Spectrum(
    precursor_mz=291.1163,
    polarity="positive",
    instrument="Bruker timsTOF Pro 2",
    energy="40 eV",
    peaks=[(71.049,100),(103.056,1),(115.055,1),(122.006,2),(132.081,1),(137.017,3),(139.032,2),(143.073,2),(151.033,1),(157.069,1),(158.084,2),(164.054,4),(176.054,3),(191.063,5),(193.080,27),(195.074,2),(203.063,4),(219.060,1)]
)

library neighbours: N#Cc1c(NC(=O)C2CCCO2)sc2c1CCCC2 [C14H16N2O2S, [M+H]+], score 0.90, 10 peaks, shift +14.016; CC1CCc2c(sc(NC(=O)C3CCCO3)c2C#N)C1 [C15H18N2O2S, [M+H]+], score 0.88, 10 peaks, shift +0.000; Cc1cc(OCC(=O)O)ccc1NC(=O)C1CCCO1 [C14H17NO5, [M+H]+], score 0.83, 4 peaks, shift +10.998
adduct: [M+H]+
neutral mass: 290.1089
formula: C15H18N2O2S
precursor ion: C15H19N2O2S+
fragments: 203.063 C11H11N2S+, 193.080 C10H13N2S+, 191.063 C10H11N2S+, 164.054 C9H10NS+, 71.049 C4H7O+
smiles: N#Cc1c(NC(=O)C2CCCO2)sc2c1CCCCC2
